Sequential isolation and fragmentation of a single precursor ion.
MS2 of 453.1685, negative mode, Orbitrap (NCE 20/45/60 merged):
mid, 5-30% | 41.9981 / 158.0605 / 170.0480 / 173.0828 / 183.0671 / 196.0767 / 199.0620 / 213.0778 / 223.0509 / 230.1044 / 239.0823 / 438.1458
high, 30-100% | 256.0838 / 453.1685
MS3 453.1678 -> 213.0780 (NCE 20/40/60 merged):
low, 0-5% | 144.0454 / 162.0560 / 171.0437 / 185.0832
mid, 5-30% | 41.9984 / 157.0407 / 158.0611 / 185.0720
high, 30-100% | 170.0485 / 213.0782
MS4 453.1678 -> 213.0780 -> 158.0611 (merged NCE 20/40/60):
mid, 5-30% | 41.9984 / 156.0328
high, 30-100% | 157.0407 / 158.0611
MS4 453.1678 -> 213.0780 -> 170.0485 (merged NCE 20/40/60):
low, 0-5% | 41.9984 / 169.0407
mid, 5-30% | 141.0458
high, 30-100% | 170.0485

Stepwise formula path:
C25H21N6O3- -(C14H12N2O2)-> C11H9N4O- -(CH3N2)-> C10H6N2O-
Question: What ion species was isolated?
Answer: [M-H]-
Question: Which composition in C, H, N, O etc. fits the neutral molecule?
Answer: C25H22N6O3
Question: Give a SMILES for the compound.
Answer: Cc1nc(-c2ccc(NC(=O)CN3C(=O)NC(C)(c4ccc5ccccc5c4)C3=O)cc2)n[nH]1
